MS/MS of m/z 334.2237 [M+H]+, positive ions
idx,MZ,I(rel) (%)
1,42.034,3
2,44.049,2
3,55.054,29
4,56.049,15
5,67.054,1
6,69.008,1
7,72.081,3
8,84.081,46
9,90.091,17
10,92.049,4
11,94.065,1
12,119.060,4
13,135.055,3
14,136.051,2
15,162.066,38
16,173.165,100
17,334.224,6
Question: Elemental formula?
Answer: C17H27N5O2
Question: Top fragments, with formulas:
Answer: 173.165 C9H21N2O+, 162.066 C8H8N3O+, 90.091 C4H12NO+, 84.081 C5H10N+, 55.054 C4H7+
Question: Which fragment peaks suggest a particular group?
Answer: 84.081 = tetrahydropyridinium (piperidine type)
Question: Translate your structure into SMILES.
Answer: CN(CCCO)C1CCN(C(=O)Nc2ccc(C3CC3)nn2)CC1
Question: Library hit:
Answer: N-(6-cyclopropylpyridazin-3-yl)-4-[(3-hydroxypropyl)(methyl)amino]piperidine-1-carboxamide
Question: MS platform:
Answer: Orbitrap ID-X, MSn scans merged into one pseudo-MS2
Question: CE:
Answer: NCE 15/20/40/60 merged
